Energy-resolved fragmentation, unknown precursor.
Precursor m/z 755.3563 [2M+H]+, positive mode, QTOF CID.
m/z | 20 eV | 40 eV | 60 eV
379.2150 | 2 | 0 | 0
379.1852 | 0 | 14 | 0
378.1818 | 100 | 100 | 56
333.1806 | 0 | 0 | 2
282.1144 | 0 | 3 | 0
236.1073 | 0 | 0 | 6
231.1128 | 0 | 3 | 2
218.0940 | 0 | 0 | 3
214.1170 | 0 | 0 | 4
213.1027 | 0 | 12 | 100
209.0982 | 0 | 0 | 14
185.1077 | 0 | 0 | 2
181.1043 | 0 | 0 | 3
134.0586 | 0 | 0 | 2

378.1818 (C22H24N3O3+) is most intense at low collision energy but is overtaken by 213.1027 (C13H13N2O+) at high collision energy.
Exercise: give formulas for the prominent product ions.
378.1818 C22H24N3O3+; 213.1027 C13H13N2O+
Empirical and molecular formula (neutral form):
C22H23N3O3
Connectivity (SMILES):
Cc1cc(C)n(Cc2cccc(C(=O)NC(Cc3ccccc3)C(=O)O)c2)n1
